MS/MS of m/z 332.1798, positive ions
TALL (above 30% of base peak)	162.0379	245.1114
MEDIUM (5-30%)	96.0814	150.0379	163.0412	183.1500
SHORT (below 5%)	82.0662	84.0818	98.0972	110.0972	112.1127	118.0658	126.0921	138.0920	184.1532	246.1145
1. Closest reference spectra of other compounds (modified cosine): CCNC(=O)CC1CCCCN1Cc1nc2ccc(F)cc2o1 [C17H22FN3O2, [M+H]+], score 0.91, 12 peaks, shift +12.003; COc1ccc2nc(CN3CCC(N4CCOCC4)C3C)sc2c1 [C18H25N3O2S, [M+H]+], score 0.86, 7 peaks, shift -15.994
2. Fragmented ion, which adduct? [M+H]+
3. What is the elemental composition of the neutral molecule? C18H25N3OS
4. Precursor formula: C18H26N3OS+
5. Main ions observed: 245.1114 C14H17N2S+; 183.1500 C10H19N2O+; 162.0379 C9H8NS+; 150.0379 C8H8NS+; 138.0920 C8H12NO+; 112.1127 C7H14N+; 96.0814 C6H10N+
6. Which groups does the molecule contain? amide; tertiary amine; benzene ring; piperidine; thiazole
7. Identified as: N-ethyl-2-{1-[(5-methyl-1,3-benzothiazol-2-yl)methyl]piperidin-2-yl}acetamide
8. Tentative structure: CCNC(=O)CC1CCCCN1Cc1nc2cc(C)ccc2s1
9. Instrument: Bruker timsTOF Pro 2
10. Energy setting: 40 eV
11. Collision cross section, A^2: 183.2
